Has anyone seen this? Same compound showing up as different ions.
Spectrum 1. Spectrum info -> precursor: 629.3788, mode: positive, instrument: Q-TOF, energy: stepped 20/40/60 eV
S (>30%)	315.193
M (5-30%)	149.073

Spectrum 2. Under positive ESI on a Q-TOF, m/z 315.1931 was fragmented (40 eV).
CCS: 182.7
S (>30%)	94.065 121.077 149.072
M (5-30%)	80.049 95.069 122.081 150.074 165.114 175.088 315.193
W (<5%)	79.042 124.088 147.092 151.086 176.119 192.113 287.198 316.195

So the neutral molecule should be 314.1858 from 629.3788 as [2M+H]+; 314.1858 from 315.1931 as [M+H]+.
What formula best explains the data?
C16H22N6O
Assign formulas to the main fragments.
from the [2M+H]+ precursor, 315.193 C16H23N6O+
Proposed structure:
CC(C)c1nnc2n1CCN(C(=O)c1ccnc(N(C)C)c1)C2
